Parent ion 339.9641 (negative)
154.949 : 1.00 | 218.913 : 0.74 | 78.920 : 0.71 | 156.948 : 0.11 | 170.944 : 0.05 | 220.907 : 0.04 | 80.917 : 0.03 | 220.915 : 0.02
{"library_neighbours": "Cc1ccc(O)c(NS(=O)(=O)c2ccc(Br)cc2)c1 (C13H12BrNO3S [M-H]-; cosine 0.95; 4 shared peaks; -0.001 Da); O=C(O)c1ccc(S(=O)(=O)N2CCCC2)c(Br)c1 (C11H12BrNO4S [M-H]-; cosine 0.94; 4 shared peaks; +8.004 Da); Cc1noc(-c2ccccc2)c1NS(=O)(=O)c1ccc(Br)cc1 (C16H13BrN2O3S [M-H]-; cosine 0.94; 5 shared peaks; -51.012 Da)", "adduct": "[M-H]-", "formula": "C13H12BrNO3S", "smiles": "Oc1cc(C)ccc1NS(=O)(=O)c1ccc(Br)cc1", "name": "4-bromo-N-(2-hydroxy-4-methylphenyl)benzene-1-sulfonamide", "instrument": "Bruker timsTOF Pro 2", "collision_energy": "40 eV", "ccs": "166.1"}
